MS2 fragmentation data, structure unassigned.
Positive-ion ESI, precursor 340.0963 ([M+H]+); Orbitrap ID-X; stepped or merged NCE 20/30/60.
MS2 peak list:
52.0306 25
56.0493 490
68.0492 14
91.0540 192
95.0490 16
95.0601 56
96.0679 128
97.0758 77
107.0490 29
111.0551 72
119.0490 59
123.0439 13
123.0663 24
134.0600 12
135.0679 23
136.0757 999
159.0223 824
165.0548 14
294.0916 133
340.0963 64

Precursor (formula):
C14H18N3O5S+
Do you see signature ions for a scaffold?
136.0757 = tyrosine immonium, 107.0490 = hydroxybenzyl, 91.0540 = benzyl/tropylium
What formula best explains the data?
C14H17N3O5S
Rings/DBs:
8
Canonical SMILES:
Cc1c(S(=O)(=O)NC(Cc2ccc(O)cc2)C(=O)O)cnn1C
